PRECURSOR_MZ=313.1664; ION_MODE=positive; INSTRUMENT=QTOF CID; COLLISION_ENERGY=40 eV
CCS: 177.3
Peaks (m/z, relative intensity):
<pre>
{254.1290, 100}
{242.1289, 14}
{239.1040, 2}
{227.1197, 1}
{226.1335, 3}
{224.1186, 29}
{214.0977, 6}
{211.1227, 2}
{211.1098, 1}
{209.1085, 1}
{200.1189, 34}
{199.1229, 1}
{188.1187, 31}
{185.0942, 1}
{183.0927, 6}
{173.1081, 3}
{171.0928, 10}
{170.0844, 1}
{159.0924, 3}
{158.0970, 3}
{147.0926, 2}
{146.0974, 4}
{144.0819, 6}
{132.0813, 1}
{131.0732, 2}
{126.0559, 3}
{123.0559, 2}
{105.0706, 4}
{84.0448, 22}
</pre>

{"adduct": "[M+H]+", "neutral_mass": "312.1586", "precursor_ion": "C17H21N4O2+", "fragments": "254.1290 C15H16N3O+, 224.1186 C14H14N3+, 200.1189 C12H14N3+, 188.1187 C11H14N3+, 84.0448 C4H6NO+", "formula": "C17H20N4O2", "rdbe": "10", "groups": "amide; benzene ring; pyrazole", "name": "1-acetyl-N-[3-(3,5-dimethylphenyl)-1H-pyrazol-5-yl]azetidine-3-carboxamide", "smiles": "c1c(-c2cc(C)cc(C)c2)n[nH]c1NC(=O)C1CN(C(C)=O)C1"}
